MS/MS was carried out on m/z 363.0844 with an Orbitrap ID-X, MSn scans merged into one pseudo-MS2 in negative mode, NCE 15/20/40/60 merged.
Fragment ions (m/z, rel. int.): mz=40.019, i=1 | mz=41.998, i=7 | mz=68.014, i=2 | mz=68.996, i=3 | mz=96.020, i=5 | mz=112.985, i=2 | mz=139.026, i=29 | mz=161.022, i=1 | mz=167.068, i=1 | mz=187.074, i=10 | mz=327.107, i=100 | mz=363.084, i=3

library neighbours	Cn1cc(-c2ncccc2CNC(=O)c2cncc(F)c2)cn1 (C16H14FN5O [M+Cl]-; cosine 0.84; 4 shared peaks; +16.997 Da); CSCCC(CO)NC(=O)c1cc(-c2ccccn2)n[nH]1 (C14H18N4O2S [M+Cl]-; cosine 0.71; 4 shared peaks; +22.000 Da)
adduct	[M+Cl]-
candidate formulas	C9H21FN6O2S2 (-0.4 ppm), C14H15F3N4O2 (+0.9 ppm), C16H21FO4S (+1.6 ppm), C17H17FN4S (-2.4 ppm); 31 CHNOPSFCl formulas within 5 ppm
formula	C14H15F3N4O2
smiles	n1[nH]c(=O)[nH]c1CNC(=O)C(C)(C)c1cccc(C(F)(F)F)c1
